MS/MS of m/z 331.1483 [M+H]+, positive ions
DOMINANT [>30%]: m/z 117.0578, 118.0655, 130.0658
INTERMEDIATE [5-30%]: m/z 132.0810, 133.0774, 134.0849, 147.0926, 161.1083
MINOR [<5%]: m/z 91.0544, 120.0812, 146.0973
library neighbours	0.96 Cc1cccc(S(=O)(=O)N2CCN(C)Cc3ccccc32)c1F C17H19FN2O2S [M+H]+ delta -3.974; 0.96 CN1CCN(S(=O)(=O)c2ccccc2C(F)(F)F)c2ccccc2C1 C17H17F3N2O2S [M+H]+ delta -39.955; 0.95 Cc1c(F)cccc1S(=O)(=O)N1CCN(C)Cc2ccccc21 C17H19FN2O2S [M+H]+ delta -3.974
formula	C18H22N2O2S
groups	tertiary amine; aniline nitrogen; sulfonamide; benzene ring
smiles	N1(C)CCN(S(=O)(=O)c2ccccc2CC)c2ccccc2C1
instrument	Bruker timsTOF Pro 2
collision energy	40 eV
ccs	170.9
